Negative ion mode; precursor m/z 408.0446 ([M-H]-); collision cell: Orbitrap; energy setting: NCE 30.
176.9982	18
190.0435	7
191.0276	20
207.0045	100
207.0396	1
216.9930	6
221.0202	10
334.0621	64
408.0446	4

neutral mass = 409.0530
formula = C18H14F3N3OS2
smiles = O=C(CSc1ncnc2sc3c(c12)CCC3)Nc1cccc(C(F)(F)F)c1
